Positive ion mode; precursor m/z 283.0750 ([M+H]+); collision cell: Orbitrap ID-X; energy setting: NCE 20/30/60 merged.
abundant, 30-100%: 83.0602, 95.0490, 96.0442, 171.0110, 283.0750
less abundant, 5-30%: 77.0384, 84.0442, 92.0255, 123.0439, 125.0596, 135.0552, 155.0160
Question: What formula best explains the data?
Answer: C12H14N2O4S
Question: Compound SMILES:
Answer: COc1ccc(S(=O)(=O)NCc2ocnc2C)cc1
